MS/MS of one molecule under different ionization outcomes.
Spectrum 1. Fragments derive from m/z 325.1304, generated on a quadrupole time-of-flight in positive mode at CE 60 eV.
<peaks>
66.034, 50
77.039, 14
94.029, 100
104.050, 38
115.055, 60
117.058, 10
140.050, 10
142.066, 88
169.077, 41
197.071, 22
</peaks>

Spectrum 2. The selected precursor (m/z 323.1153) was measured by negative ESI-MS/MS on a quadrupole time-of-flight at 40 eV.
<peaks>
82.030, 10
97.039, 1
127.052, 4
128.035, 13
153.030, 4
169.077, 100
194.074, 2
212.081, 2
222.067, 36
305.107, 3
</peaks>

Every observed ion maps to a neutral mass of 324.1231 from 325.1304 as [M+H]+; 324.1226 from 323.1153 as [M-H]-.
Q: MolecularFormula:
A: C17H16N4O3
Q: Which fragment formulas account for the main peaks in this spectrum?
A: from the [M-H]- precursor, 222.067 C13H8N3O-, 169.077 C11H9N2-, 153.030 C6H5N2O3-, 127.052 C5H7N2O2-, 82.030 C4H4NO-
Q: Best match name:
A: N-(2,6-dioxopiperidin-3-yl)-4-methyl-2-phenylpyrimidine-5-carboxamide
Q: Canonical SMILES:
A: c1cccc(-c2ncc(C(=O)NC3CCC(=O)NC3=O)c(C)n2)c1
